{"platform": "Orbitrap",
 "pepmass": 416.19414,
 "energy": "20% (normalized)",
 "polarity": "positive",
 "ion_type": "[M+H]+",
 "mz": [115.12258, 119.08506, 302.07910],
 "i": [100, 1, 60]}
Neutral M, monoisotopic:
415.1871
Deduce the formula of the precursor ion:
C23H25F3N3O+
Major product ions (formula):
302.07910 C17H11F3NO+, 115.12258 C6H15N2+
What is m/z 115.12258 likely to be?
C6H15N2+
Which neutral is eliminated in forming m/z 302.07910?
C6H14N2
So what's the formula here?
C23H24F3N3O
What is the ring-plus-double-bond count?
12
Groups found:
phenol, tertiary amine, benzene ring, pyridine, piperazine, trifluoromethyl
Structure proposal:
CCN1CCN(C(c2ccc(C(F)(F)F)cc2)c2ccc3cccnc3c2O)CC1
